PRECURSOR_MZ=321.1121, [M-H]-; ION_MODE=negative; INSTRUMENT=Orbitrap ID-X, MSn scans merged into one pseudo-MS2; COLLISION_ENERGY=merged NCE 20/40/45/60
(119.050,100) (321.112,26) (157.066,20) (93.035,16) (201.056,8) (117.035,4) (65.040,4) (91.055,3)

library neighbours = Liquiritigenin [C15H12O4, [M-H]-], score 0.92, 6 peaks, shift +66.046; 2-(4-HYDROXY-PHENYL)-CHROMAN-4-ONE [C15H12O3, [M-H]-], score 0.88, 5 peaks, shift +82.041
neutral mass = 322.1205
formula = C20H18O4
fragments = 201.056 C12H9O3-, 157.066 C11H9O-, 119.050 C8H7O-, 117.035 C8H5O-, 93.035 C6H5O-
np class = Shikimates and Phenylpropanoids; Flavonoids
name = Isobavachromene
smiles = CC1(C)C=Cc2c(ccc(C(=O)C=Cc3ccc(O)cc3)c2O)O1
reported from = Dorstenia poinsettifolia, Dorstenia barteri and 9 more
